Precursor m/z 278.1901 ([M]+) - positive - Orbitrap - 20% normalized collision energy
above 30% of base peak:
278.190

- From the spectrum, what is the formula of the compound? C20H24N+
